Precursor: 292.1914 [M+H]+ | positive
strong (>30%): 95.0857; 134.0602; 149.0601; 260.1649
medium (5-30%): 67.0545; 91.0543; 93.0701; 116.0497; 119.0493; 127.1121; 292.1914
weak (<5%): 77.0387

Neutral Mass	291.1834
Formula	C17H25NO3
Fragments	260.1649 C16H22NO2+; 149.0601 C9H9O2+; 134.0602 C8H8NO+; 95.0857 C7H11+; 91.0543 C7H7+
Diagnostic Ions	91.0543 = benzyl/tropylium; 77.0387 = phenyl
Rdbe	6
Smiles	COCc1ccccc1C(=O)NC1CC(C)(OC)C1(C)C
Instrument	Bruker timsTOF Pro 2
Collision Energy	20/40/60 eV combined
Ccs	173.3
